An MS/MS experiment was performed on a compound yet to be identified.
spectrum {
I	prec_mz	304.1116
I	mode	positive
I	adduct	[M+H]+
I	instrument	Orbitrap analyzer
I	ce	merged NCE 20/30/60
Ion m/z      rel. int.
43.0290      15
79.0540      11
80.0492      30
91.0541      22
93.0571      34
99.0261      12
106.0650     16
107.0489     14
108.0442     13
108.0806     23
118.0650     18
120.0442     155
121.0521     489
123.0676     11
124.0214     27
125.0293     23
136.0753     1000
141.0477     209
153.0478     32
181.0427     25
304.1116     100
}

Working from [M+H]+: M = 304.1116 - 1.0073 = 303.1043 Da.
Formula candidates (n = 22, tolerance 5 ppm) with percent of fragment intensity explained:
C15H17N3O2S +0.6 ppm, 100%
C14H19ClFNO3 +1.9 ppm, 96%
C13H19FNO4P +2.5 ppm, 94%
C12H18FN3O3S -3.2 ppm, 100%
C13H22NO3PS -4.9 ppm, 87%
Equal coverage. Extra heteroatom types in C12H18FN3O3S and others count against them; C15H17N3O2S stands (+0.6 ppm, RDBE 9).
Diagnostic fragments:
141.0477 C6H9N2S+, loss of C9H9NO2
136.0753 C8H10NO+, loss of C7H8N2OS
121.0521 C7H7NO+, loss of C8H11N2OS
120.0442 C7H6NO+, loss of C8H12N2OS
93.0571 C6H7N+, loss of C9H11N2O2S
Q: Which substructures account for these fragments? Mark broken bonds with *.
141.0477 *NN=Cc1sccc1C
136.0753 *CNc1ccccc1OC
121.0521 *Nc1ccccc1OC
120.0442 *Nc1ccccc1OC
ID: COc1ccccc1NCC(=O)NN=Cc1sccc1C  FORMULA: C15H17N3O2S
